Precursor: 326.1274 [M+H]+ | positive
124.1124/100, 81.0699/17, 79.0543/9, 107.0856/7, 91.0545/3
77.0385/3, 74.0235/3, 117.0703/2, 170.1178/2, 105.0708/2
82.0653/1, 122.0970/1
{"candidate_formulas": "C15H20ClN3O3 (+2.5 ppm), C13H17ClFN7 (-5.2 ppm), C10H20FN5O4S (-5.8 ppm); 48 CHNOPSFCl formulas within 10 ppm", "formula": "C15H20ClN3O3", "smiles": "O=C(O)C1CC2CCCCC2N1C(=O)CCn1cc(Cl)cn1", "instrument": "Bruker timsTOF Pro 2", "collision_energy": "60 eV", "ccs": "175.2"}
